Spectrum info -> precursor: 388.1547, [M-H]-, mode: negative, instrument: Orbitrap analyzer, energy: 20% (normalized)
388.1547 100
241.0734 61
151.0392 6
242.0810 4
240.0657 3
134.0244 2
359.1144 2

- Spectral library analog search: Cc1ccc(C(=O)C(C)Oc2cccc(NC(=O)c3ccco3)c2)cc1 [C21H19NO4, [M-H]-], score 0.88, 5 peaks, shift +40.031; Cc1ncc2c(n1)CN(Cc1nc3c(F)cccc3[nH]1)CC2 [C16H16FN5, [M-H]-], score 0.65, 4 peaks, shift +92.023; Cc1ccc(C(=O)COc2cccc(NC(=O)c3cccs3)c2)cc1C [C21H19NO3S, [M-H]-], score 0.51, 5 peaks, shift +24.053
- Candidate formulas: C16H27N3O6S (-0.2 ppm), C24H23NO4 (-1.9 ppm), C10H28N7O5PS (+2.4 ppm), C19H26F3NO2S (-4.3 ppm), C15H32ClNO6S (-4.9 ppm); 49 CHNOPSFCl formulas within 5 ppm
- Based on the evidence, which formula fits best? C24H23NO4
- How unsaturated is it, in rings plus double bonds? 14
- What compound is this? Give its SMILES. CCC(Oc1cccc(NC(=O)c2cccc(OC)c2)c1)C(=O)c1ccccc1
